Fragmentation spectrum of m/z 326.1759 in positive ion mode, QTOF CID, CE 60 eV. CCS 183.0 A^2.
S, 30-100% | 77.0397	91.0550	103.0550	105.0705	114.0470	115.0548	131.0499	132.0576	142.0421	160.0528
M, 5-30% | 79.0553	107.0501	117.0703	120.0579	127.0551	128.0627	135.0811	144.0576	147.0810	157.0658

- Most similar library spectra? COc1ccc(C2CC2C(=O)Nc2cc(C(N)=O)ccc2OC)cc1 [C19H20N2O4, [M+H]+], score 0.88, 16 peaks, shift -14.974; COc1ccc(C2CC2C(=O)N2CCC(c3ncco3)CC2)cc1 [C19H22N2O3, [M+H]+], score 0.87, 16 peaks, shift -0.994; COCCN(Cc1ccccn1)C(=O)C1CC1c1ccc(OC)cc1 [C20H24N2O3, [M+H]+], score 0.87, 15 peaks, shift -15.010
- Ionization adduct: [M+H]+
- Exact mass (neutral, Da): 325.1678
- Elemental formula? C20H23NO3
- Anyone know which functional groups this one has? amide, methoxy, benzene ring
- SMILES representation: COc1ccc(C2CC2C(=O)NCCc2ccccc2OC)cc1
- Substance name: 2-(4-methoxyphenyl)-N-[2-(2-methoxyphenyl)ethyl]cyclopropane-1-carboxamide
